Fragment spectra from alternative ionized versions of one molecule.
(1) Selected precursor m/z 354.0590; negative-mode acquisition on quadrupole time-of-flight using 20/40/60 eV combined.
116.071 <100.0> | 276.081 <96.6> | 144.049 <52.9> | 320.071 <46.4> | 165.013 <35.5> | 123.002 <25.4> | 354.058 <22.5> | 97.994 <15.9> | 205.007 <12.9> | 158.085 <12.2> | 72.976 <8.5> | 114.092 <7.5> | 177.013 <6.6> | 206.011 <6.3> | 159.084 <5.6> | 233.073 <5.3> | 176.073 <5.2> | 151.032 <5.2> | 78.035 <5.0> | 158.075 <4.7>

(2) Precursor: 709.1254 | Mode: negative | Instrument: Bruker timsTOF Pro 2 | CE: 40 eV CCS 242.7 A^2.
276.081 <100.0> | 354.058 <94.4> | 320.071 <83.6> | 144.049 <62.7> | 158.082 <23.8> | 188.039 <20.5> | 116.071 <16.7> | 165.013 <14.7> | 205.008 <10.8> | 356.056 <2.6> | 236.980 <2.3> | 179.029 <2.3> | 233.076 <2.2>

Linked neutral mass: 355.0663 from 354.0590 as [M-H]-, 355.0663 from 709.1254 as [2M-H]-
Molecular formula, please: C14H17N3O4S2. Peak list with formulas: from the [2M-H]- precursor, 188.039 C7H10NO3S-, 165.013 C7H5N2OS-, 158.082 C7H12NO3-, 144.049 C6H10NOS-, 116.071 C5H10NO2-. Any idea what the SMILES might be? CC(C)C(NC(=O)CSCc1cc(=O)n2ccsc2n1)C(=O)O.
